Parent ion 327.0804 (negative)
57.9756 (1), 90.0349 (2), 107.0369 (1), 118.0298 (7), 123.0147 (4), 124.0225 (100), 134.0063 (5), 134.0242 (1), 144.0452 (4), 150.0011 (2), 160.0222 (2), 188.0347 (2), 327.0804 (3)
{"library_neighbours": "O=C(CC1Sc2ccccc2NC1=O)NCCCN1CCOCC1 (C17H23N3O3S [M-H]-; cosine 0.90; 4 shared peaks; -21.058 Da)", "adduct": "[M-H]-", "neutral_mass": "328.0882", "formula": "C17H16N2O3S", "precursor_ion": "C17H15N2O3S-", "fragments": "144.0452 C9H6NO-, 134.0063 C7H4NS-, 124.0225 C6H6NS-, 123.0147 C6H5NS-, 118.0298 C7H4NO-", "smiles": "c1ccc2c(c1)NC(=O)C(CC(=O)Nc1ccccc1OC)S2", "name": "N-(2-methoxyphenyl)-2-(3-oxo-3,4-dihydro-2H-1,4-benzothiazin-2-yl)acetamide", "instrument": "Orbitrap ID-X, MSn scans merged into one pseudo-MS2", "collision_energy": "merged NCE 20/30/40/60"}
